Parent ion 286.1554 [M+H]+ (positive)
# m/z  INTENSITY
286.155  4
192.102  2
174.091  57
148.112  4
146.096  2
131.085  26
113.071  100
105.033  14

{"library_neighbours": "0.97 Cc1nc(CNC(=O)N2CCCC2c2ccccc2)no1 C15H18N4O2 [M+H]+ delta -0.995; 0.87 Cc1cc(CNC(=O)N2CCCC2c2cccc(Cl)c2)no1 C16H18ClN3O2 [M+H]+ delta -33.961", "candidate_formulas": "C8H21ClFN7O (+0.4 ppm), C9H19N9S (-1.0 ppm), C16H19N3O2 (+1.4 ppm), C10H25Cl2N5 (-2.0 ppm), C11H20ClN7 (+4.4 ppm); 11 CHNOPSFCl formulas within 5 ppm", "formula": "C16H19N3O2", "precursor_ion": "C16H20N3O2+", "fragments": "174.091 C11H12NO+, 148.112 C10H14N+, 131.085 C10H11+, 113.071 C5H9N2O+", "smiles": "Cc1cc(CNC(=O)N2CCCC2c2ccccc2)no1", "instrument": "Orbitrap ID-X", "collision_energy": "NCE 20%"}
